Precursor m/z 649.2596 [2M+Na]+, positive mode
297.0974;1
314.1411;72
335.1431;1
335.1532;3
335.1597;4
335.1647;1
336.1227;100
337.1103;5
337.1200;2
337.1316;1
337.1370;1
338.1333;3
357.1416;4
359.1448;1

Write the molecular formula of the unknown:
C16H16FN5O
State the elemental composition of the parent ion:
C32H32F2N10NaO2+
Instrument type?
Bruker timsTOF Pro 2
Collision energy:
20 eV
Collision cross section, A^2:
242.8
